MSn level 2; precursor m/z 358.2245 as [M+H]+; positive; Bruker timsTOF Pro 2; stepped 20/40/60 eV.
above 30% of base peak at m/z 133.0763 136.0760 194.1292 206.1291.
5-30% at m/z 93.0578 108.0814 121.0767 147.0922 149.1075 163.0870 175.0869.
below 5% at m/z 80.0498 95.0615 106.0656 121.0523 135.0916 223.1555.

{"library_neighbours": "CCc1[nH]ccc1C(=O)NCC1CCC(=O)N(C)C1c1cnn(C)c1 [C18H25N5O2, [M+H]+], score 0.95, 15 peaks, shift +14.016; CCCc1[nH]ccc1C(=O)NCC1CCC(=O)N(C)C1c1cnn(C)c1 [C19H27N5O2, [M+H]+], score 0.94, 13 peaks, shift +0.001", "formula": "C19H27N5O2", "precursor_ion": "C19H28N5O2+", "smiles": "CC(C)c1[nH]ccc1C(=O)NCC1CCC(=O)N(C)C1c1cnn(C)c1"}
